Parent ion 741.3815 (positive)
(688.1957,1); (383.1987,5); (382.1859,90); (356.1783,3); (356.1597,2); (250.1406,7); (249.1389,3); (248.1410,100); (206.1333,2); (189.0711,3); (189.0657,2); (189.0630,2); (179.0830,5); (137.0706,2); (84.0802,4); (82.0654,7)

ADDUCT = [2M+Na]+
NEUTRAL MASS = 359.1957
FORMULA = C18H25N5O3
PRECURSOR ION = C36H50N10NaO6+
FRAGMENTS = 382.1859 C18H25N5NaO3+; 84.0802 C5H10N+; 82.0654 C5H8N+
GROUPS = amide; tertiary amine; pyridine; pyrrolidine
NAME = N-{[4-({1-[(5-propyl-1,2,4-oxadiazol-3-yl)methyl]pyrrolidin-3-yl}oxy)pyridin-2-yl]methyl}acetamide
SMILES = CCCc1nc(CN2CCC(Oc3ccnc(CNC(C)=O)c3)C2)no1
INSTRUMENT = Bruker timsTOF Pro 2
COLLISION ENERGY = stepped 20/40/60 eV
CCS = 268.9
